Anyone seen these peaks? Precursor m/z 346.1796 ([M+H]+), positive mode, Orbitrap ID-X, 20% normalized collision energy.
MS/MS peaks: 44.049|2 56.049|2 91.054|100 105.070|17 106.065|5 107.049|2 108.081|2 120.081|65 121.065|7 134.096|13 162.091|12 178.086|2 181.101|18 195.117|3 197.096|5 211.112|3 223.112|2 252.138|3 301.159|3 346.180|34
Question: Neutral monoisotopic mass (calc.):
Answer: 345.1729
Question: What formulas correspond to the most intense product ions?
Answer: 181.101 C14H13+; 134.096 C9H12N+; 120.081 C8H10N+; 105.070 C8H9+; 91.054 C7H7+
Question: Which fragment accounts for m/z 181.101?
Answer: C14H13+
Question: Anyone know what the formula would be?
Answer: C23H23NO2
Question: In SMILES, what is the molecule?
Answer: CC(Oc1ccccc1)C(=O)N(Cc1ccccc1)Cc1ccccc1
